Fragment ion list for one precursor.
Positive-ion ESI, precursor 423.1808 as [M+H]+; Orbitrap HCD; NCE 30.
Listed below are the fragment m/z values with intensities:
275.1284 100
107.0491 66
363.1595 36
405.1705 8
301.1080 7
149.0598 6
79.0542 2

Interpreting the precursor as [M+H]+ gives M = 423.1808 - 1.0073, i.e. 422.1735 Da.
How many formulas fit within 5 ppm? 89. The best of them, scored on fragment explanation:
C18H26N6O4S -0.2 ppm, 100%
C22H27FO7 -1.3 ppm, 100%
C25H26O6 +1.4 ppm, 100%
C26H22N4O2 -1.8 ppm, 100%
Equal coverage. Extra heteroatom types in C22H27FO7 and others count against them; C25H26O6 stands (+1.4 ppm, RDBE 13).
Top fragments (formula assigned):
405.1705 C25H25O5+, loss of water (H2O)
363.1595 C23H23O4+, loss of acetic acid (C2H4O2)
301.1080 C17H17O5+, loss of C8H10O
275.1284 C16H19O4+, loss of C9H8O2
149.0598 C9H9O2+, loss of C16H18O4
Substructures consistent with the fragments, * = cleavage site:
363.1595 *C(c1ccccc1)c1c2c(c(O)c3c1OC(C)C(C)C3=O)C=CC(C)(C)O2
275.1284 *c1c2c(c(O)c3c1OC(C)C(C)C3=O)C=CC(C)(C)O2
149.0598 *C(CC(=O)O)c1ccccc1
Solution: 3-[(7S,8S)-5-hydroxy-2,2,7,8-tetramethyl-6-oxo-7,8-dihydropyrano[3,2-g]chromen-10-yl]-3-phenylpropanoic acid (C25H26O6), SMILES CC1Oc2c(c(O)c3c(c2C(CC(=O)O)c2ccccc2)OC(C)(C)C=C3)C(=O)C1C.
Biosynthetic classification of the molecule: Shikimates and Phenylpropanoids > Coumarins > Pyranocoumarins
Organisms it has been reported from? Calophyllum polyanthum, Calophyllum membranaceum, Calophyllum chapelieri, Calophyllum calaba, among others
